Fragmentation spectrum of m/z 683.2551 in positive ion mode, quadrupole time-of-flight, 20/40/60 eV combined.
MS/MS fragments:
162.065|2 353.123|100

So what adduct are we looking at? [2M+Na]+
Monoisotopic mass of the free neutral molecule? 330.1328
Identify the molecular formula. C16H18N4O4
Give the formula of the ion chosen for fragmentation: C32H36N8NaO8+
Structure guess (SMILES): CC(NC(=O)NCc1nc(C2CC2)no1)c1ccc2c(c1)OCO2
